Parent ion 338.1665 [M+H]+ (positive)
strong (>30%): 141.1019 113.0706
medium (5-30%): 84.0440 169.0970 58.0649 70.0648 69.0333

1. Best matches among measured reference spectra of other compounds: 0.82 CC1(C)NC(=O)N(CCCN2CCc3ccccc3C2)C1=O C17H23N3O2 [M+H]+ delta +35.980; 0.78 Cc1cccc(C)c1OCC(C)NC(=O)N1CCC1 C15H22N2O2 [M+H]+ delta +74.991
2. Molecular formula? C17H21F2N3O2
3. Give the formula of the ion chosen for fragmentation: C17H22F2N3O2+
4. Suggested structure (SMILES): CC1(C)NC(=O)N(CCCN2CCCc3cc(F)cc(F)c32)C1=O
5. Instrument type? Orbitrap ID-X
6. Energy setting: 60% (normalized)
